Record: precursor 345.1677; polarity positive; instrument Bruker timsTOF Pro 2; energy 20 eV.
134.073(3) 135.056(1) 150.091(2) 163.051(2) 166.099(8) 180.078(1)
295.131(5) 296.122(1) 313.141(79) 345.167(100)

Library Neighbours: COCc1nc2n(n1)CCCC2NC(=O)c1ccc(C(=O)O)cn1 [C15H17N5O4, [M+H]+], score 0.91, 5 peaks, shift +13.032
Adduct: [M+H]+
Candidate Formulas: C13H29FN2O3S2 (+0.2 ppm), C16H20N6O3 (+2.1 ppm), C11H26FN4O5P (-6.0 ppm), C24H21FO (+8.1 ppm); 58 CHNOPSFCl formulas within 10 ppm
Formula: C16H20N6O3
Fragments: 313.141 C15H17N6O2+, 295.131 C15H15N6O+, 166.099 C8H12N3O+
Smiles: COCc1nc2n(n1)CCCC2NC(=O)c1cc(C)c(C(N)=O)cn1
